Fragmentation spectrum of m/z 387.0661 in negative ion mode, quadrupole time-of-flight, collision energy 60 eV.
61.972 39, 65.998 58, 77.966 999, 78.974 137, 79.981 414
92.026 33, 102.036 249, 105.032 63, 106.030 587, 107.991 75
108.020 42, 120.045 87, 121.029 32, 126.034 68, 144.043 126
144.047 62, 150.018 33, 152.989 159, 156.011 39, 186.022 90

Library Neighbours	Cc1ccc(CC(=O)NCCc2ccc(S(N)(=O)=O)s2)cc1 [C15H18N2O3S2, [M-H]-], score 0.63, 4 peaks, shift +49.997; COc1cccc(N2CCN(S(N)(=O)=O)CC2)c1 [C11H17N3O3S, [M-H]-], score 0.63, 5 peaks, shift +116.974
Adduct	[M-H]-
Neutral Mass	388.0729
Candidate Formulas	C15H18Cl2F4N2O (+0.4 ppm), C18H16N2O6S (+1.2 ppm), C12H22F5O2PS2 (+3.8 ppm), C14H17F5N2OS2 (+8.1 ppm); 206 CHNOPSFCl formulas within 10 ppm
Formula	C18H16N2O6S
Smiles	COc1ccc(C(=O)OCc2ncc(-c3ccccc3)o2)cc1S(N)(=O)=O
